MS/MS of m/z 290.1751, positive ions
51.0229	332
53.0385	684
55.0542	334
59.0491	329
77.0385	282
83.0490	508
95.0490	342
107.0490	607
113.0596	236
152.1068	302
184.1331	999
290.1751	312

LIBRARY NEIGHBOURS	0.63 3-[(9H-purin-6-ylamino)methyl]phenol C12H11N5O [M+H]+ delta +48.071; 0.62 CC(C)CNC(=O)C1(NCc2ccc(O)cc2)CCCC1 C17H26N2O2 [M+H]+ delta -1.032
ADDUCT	[M+H]+
FORMULA	C17H23NO3
RDBE	7
GROUPS	ester, methoxy, tertiary amine, benzene ring
SMILES	COC(=O)C1(CN2Cc3ccccc3OC(C)(C)C2)CC1
INSTRUMENT	Orbitrap ID-X, MSn scans merged into one pseudo-MS2
COLLISION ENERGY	stepped or merged NCE 20/30/40/60
